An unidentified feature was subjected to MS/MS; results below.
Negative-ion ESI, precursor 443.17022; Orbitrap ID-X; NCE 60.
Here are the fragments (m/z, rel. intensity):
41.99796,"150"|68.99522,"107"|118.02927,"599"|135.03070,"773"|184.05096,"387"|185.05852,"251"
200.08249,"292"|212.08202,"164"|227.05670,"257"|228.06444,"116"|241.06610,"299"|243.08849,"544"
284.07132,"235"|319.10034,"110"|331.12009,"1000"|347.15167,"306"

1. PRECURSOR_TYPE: [M-H]-
2. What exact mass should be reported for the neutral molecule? 444.1773
3. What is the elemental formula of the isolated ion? C23H22F3N4O2-
4. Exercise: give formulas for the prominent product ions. 331.12009 C19H15N4O2-, 135.03070 C5H3N4O-, 118.02927 C7H4NO-
5. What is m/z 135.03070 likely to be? C5H3N4O-
6. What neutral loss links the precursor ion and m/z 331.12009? C4H7F3
7. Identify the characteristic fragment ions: 41.99796 = cyanate
8. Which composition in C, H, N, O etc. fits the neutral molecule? C23H23F3N4O2
9. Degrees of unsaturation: 13
10. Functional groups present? amide; methoxy; benzene ring; pyrazole; trifluoromethyl
11. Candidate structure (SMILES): c1ccc(CCNC(=O)c2cnn3c2NC(c2ccc(OC)cc2)CC3C(F)(F)F)cc1
